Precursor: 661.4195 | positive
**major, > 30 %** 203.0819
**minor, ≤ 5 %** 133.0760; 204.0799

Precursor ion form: [2M+H]+. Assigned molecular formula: C18H26N4O2. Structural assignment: CCCN1CCN(C(=O)c2ccc3c(c2)NC(=O)CCN3C)CC1. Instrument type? Bruker timsTOF Pro 2. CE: 60 eV. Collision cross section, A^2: 251.9.
